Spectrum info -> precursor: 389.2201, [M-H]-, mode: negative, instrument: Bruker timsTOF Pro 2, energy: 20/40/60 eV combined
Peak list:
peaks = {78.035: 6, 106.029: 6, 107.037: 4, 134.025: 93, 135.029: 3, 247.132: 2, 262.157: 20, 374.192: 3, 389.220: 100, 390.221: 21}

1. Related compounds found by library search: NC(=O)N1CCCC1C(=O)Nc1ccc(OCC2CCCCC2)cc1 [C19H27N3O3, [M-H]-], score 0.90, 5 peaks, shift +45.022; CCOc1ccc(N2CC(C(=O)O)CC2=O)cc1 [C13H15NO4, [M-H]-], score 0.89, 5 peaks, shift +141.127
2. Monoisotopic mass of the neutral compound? 390.2267
3. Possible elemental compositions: C13H30N10O2S (0.0 ppm), C13H27F5N8 (-1.3 ppm), C20H30N4O4 (+1.7 ppm), C20H33ClF2N2O (+6.2 ppm); 48 CHNOPSFCl formulas within 10 ppm
4. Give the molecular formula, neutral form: C20H30N4O4
5. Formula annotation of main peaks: 262.157 C14H20N3O2-, 134.025 C7H4NO2-, 106.029 C6H4NO-, 78.035 C5H4N-
6. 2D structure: COc1ccc(NC(=O)C(C)N2CCN(C(=O)CN3CCOCC3)CC2)cc1
7. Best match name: N-(4-methoxyphenyl)-2-{4-[2-(morpholin-4-yl)acetyl]piperazin-1-yl}propanamide
